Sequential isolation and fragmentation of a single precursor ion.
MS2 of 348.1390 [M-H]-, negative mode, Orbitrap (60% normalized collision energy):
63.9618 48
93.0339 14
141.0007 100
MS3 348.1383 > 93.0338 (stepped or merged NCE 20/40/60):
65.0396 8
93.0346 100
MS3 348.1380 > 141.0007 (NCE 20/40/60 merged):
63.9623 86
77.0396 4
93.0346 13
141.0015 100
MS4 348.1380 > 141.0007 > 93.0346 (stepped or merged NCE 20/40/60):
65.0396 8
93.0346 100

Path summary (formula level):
C17H22N3O3S- -(C11H17N3O)-> C6H5O2S- -(OS)-> C6H5O-
FORMULA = C17H23N3O3S
SMILES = Cc1cc(NC(=O)CCCS(=O)(=O)c2ccccc2)n(C(C)C)n1
